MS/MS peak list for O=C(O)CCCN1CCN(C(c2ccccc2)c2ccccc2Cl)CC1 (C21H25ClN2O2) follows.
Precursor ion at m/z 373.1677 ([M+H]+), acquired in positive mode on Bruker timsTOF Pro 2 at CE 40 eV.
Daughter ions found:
strong (>30%): 201.0475 [C13H10Cl+] 166.0786 [C13H10+] 165.0709 [C13H9+]
Collision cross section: 193.5
